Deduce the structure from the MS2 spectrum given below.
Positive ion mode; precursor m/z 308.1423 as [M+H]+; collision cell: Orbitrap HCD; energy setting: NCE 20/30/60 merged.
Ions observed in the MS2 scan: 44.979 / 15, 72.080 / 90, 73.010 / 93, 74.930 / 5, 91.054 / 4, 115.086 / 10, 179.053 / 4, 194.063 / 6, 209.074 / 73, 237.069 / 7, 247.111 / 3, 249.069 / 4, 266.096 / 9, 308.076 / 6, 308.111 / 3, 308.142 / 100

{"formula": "C15H21N3O2S", "smiles": "CCCN1CNC(=S)N(c2ccc(C(=O)OCC)cc2)C1", "name": "ethyl 4-(5-propyl-2-thioxo-1,3,5-triazinan-1-yl)benzoate"}
